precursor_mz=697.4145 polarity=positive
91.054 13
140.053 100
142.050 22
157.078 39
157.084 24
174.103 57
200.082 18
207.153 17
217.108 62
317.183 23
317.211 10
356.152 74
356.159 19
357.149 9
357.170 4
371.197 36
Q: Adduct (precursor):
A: [2M+H]+
Q: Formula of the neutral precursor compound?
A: C19H28N2O4
Q: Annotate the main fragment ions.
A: 142.050 C6H8NO3+, 91.054 C7H7+
Q: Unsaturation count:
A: 7
Q: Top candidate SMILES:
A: C1COCCC1(OC)C(=O)Nc1cc(NC(=O)C(C)(C)C)ccc1C
Q: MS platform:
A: Bruker timsTOF Pro 2
Q: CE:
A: 40 eV
Q: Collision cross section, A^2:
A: 253.9
